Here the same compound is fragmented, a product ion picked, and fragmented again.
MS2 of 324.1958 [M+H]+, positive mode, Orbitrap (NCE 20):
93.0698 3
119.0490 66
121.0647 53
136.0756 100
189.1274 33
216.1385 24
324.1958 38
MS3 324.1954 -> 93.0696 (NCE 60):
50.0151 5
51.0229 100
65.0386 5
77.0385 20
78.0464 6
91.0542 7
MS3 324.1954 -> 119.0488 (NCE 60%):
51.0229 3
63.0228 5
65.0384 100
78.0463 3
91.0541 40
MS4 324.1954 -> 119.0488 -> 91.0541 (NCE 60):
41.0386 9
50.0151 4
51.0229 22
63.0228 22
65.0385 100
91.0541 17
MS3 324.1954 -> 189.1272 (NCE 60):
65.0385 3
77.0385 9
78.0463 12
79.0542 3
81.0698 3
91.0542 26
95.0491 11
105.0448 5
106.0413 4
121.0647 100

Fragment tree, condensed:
C21H26NO2+ -(C14H17NO2)-> C7H9+
C21H26NO2+ -(C13H19NO)-> C8H7O+ -(CO)-> C7H7+
C21H26NO2+ -(C8H9NO)-> C13H17O+
- Formula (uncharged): C21H25NO2
- Structure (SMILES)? COc1ccc(C2(CNC(=O)c3ccc(C)cc3)CCCC2)cc1
